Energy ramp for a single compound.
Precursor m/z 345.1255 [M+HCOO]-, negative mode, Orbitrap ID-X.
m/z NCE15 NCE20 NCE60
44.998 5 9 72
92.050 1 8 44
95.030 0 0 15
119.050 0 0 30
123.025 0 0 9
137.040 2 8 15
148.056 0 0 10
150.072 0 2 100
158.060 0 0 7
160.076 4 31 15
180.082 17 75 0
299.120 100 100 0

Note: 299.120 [C17H16FN2O2-] is the top peak at low CE, replaced by 150.072 [C9H9FN-] once the energy is high.
{"fragments": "299.120 C17H16FN2O2-, 160.076 C10H10NO-, 150.072 C9H9FN-, 119.050 C8H7O-, 95.030 C6H4F-, 92.050 C6H6N-", "formula": "C17H17FN2O2", "smiles": "O=C(Nc1ccccc1)N1CCOC(c2ccc(F)cc2)C1"}
